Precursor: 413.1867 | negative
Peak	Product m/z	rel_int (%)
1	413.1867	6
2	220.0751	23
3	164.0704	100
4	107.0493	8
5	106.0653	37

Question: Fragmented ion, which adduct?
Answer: [M-H]-
Question: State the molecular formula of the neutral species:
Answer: C26H26N2O3
Question: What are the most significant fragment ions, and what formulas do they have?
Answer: 220.0751 C15H10NO-; 164.0704 C9H10NO2-; 107.0493 C7H7O-; 106.0653 C7H8N-
Question: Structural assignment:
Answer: COc1ccc(C(CNC(=O)COc2cccc(C)c2)c2c[nH]c3ccccc23)cc1
Question: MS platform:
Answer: Orbitrap ID-X
Question: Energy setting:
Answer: NCE 30
